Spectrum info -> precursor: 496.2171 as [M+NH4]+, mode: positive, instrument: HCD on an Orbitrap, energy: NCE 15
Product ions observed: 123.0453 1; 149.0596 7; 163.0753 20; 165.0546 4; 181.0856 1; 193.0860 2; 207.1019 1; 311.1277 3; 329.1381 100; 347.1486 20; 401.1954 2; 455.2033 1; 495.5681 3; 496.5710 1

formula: C24H30O10
np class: Shikimates and Phenylpropanoids > Diarylheptanoids
name: Oregonin
smiles: Oc1ccc(CCC(=O)CC(CCc2ccc(O)c(O)c2)OC2OCC(O)C(O)C2O)cc1O
